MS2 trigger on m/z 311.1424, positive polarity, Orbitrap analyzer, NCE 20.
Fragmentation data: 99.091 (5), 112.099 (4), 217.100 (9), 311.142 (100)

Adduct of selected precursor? [M+H]+
Which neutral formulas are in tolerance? C15H22N2O3S (0.0 ppm), C9H23N6O2PS (+3.4 ppm), C10H17F3N6O2 (-4.5 ppm); 16 CHNOPSFCl formulas within 5 ppm
State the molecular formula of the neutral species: C15H22N2O3S
Peak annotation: 217.100 C9H17N2O2S+, 112.099 C6H12N2+, 99.091 C5H11N2+
Annotated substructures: tertiary amine, sulfonamide, benzene ring, piperazine
Compound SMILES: O=S(=O)(C1CC1)N1CCN(CCOc2ccccc2)CC1
